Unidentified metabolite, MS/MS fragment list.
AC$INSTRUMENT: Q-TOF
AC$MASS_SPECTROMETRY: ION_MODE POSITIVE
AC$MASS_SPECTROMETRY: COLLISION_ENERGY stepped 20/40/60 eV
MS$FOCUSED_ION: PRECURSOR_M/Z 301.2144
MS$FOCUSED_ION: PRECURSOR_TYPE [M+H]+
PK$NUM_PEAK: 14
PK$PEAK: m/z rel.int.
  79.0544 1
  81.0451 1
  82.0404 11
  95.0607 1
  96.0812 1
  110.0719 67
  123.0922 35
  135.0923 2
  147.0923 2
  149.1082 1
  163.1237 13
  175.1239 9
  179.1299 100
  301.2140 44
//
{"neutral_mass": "300.2062", "formula": "C16H24N6", "rdbe": "8", "groups": "tertiary amine; pyrrolidine; imidazole", "smiles": "CCn1cc(CN2CCCC2c2nc3c([nH]2)CCCC3)nn1"}
